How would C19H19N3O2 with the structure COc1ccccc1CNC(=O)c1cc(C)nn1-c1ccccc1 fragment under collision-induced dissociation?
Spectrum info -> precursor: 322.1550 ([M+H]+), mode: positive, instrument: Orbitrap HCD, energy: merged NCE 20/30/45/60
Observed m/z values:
```
322.155 [83] "C19H20N3O2+"
185.071 [12] "C11H9N2O+"
159.091 [7] "C10H11N2+"
121.065 [100] "C8H9O+"
119.060 [10]
109.065 [17] "C7H9O+"
93.070 [16] "C7H9+"
91.054 [71] "C7H7+"
```
